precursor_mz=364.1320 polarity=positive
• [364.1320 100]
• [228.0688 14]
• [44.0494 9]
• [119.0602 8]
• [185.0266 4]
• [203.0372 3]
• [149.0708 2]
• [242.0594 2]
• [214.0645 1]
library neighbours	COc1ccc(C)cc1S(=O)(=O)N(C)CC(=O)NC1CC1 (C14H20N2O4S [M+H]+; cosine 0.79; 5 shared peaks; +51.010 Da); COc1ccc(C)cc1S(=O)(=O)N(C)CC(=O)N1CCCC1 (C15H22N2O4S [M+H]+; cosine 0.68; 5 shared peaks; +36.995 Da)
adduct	[M+H]+
neutral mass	363.1253
candidate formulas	C11H22N7O3PS (+1.3 ppm), C17H21N3O4S (-1.5 ppm), C21H13N7 (+4.1 ppm); 48 CHNOPSFCl formulas within 5 ppm
formula	C17H21N3O4S
fragments	228.0688 C10H14NO3S+, 119.0602 C7H7N2+, 44.0494 C2H6N+
groups	amide; methoxy; sulfonamide; benzene ring; pyridine
smiles	COc1ccc(C)cc1S(=O)(=O)N(C)CC(=O)NCc1ccncc1
instrument	Orbitrap ID-X
collision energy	NCE 20%
